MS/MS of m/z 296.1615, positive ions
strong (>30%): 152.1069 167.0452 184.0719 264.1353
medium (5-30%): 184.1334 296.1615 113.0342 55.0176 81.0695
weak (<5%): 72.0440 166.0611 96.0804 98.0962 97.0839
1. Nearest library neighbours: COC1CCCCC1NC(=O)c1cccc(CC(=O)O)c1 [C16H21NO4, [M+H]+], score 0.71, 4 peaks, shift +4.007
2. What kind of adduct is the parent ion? [M+H]+
3. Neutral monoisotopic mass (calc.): 295.1532
4. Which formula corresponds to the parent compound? C14H21N3O4
5. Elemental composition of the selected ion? C14H22N3O4+
6. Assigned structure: COC1CCCC(NC(=O)CCn2cc[nH]c(=O)c2=O)C1
7. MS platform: Orbitrap ID-X
8. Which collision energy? NCE 20
